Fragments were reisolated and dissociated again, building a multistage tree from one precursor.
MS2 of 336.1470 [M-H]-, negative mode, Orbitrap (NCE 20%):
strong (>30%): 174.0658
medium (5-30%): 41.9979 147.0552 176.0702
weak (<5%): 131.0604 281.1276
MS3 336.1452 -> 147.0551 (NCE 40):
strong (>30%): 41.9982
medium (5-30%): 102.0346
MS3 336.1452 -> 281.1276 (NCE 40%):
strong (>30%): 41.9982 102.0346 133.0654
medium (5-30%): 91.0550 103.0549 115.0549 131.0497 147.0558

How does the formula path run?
C18H18N5O2- -(C12H13O2)-> C6H5N5-
1. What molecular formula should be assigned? C18H19N5O2
2. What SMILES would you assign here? O=C(NC(CO)Cc1ccccc1)C(c1ccccc1)n1cnnn1
